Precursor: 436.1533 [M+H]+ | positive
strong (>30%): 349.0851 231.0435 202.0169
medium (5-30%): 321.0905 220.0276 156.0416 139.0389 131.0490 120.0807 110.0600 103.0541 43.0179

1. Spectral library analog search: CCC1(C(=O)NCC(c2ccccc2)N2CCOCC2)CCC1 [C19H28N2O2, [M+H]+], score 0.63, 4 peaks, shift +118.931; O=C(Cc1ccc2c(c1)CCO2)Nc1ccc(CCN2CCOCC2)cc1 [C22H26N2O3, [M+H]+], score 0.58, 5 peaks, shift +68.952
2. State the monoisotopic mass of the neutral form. 435.1464
3. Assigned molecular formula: C20H25N3O6S
4. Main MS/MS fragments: 349.0851 C16H17N2O5S+, 321.0905 C15H17N2O4S+, 231.0435 C8H11N2O4S+, 202.0169 C7H8NO4S+, 131.0490 C9H7O+, 120.0807 C8H10N+, 110.0600 C6H8NO+, 103.0541 C8H7+
5. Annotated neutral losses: C4H9NO (morpholine) to 349.0851
6. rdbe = 10
7. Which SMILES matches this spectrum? Cc1oc(C)c(S(N)(=O)=O)c1C(=O)NCC(C(=O)N1CCOCC1)c1ccccc1
8. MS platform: Orbitrap ID-X, MSn scans merged into one pseudo-MS2
9. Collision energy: stepped or merged NCE 20/30/40/60
